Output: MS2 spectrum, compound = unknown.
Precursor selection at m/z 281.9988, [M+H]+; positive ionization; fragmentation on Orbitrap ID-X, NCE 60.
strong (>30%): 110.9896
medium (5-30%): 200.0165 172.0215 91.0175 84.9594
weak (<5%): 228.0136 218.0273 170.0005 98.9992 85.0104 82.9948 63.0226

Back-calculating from [M+H]+, 281.9988 - 1.0073 yields a neutral mass of 280.9915 Da.
Taking C12H8ClNO3S from the 25 candidates at 5 ppm (+0.6 ppm error, RDBE 9).
Sub-formulas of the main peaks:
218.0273 C11H8NO2S+, loss of CHClO
200.0165 C11H6NOS+, loss of CH3ClO2
172.0215 C10H6NS+, loss of C2H3ClO3
110.9896 C5H3OS+, loss of C7H6ClNO2
91.0175 C6H3O+, loss of C6H6ClNO2S
Putative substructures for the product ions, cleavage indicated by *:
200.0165 *c1ccc(*)c(NC(=O)c2cccs2)c1
110.9896 *C(=O)c1cccs1
The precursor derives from 4-chloro-3-(thiophene-2-amido)benzoic acid (C12H8ClNO3S), SMILES O=C(O)c1ccc(Cl)c(NC(=O)c2cccs2)c1.
